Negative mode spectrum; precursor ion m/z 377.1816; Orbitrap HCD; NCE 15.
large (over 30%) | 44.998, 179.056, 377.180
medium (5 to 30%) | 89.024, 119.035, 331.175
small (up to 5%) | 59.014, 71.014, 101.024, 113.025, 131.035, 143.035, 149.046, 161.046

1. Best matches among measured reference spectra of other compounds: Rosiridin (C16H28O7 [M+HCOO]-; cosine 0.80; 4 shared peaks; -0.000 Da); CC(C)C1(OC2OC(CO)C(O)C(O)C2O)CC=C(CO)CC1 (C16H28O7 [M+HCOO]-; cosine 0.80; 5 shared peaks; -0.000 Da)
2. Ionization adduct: [M+HCOO]-
3. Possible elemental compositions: C16H28O7 (-0.3 ppm), C14H28ClF3N2O (-2.5 ppm), C13H20N10O (+3.7 ppm); 15 CHNOPSFCl formulas within 5 ppm
4. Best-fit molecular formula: C16H28O7
5. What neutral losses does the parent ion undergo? CH2O2 (formic acid from the adduct) to 331.175
6. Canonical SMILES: CC(C)C1=CCC(C)(O)C(OC2OC(CO)C(O)C(O)C2O)C1
